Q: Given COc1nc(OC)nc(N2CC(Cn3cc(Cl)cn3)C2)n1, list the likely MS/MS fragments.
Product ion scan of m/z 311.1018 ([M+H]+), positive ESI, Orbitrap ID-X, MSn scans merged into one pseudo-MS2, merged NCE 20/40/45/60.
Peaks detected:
{"ms2": [[52.0182, 7], [57.0446, 10], [58.0287, 3], [68.0493, 3], [69.0445, 26], [71.0602, 5], [72.0442, 6], [83.0238, 4], [87.9947, 3], [109.0758, 6], [115.0056, 32], [119.0602, 3], [127.0180, 3], [140.0452, 4], [152.0817, 4], [155.0369, 46], [157.0719, 14], [169.0719, 27], [209.1034, 35], [311.1018, 100]]}
